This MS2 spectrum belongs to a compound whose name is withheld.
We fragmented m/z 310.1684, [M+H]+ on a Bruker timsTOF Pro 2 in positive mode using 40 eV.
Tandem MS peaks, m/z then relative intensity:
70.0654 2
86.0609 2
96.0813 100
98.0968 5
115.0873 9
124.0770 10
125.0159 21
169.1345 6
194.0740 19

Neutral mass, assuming [M+H]+: 310.1684 - 1.0073 = 309.1611 Da.
Formula: C16H24ClN3O, +1.1 ppm, RDBE 6 (one of 23 candidates at 10 ppm).
Taking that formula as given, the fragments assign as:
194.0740 C11H13ClN+, loss of C5H12N2O
125.0159 C7H6Cl+, loss of C9H19N3O; chlorobenzyl
124.0770 C7H10NO+, loss of C9H15ClN2
115.0873 C5H11N2O+, loss of C11H14ClN
96.0813 C6H10N+, loss of C10H15ClN2O
The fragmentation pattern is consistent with O=C(CN1CCC(NCc2ccccc2Cl)CC1)N(C)C, formula C16H24ClN3O.
